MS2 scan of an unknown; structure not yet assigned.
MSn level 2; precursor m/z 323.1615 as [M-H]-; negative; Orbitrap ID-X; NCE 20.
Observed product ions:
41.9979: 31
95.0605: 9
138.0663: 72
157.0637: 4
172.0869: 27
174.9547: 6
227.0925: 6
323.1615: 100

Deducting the [M-H]- adduct from the precursor gives 323.1615 + 1.0073 = 324.1688 Da.
Formula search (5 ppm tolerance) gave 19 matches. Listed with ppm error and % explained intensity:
C9H24N8O3S -1.3 ppm, 94%
C13H25FN2O6 -2.7 ppm, 30%
C17H20N6O -3.3 ppm, 96%
C10H25N6O4P +4.0 ppm, 79%
The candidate C17H20N6O wins on explained fragment intensity; error -3.3 ppm, RDBE 11.
How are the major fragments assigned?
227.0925 C12H11N4O-, loss of C5H8N2
172.0869 C10H10N3-, loss of C7H9N3O
157.0637 C9H7N3-, loss of C8H12N3O
138.0663 C6H8N3O-, loss of C11H11N3
95.0605 C5H7N2-, loss of C12H12N4O
41.9979 CNO-, loss of C16H19N5; cyanate
Substructures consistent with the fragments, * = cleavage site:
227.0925 *C(=O)NCCc1nnc(-c2ccccc2)n1C
172.0869 *Cc1nnc(-c2ccccc2)n1C
157.0637 *c1nnc(-c2ccccc2)n1C
138.0663 *NC(=O)c1cc(C)nn1C
The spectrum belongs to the C17H20N6O compound Cc1cc(C(=O)NCCc2nnc(-c3ccccc3)n2C)n(C)n1.
